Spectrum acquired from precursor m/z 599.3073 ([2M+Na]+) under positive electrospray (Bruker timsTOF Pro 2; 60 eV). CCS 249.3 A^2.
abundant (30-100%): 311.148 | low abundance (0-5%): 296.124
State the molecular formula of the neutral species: C15H20N4O2. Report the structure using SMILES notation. CCN(CC)C(=O)c1cc(C2CC2)nc2c1c(=O)[nH]n2C.
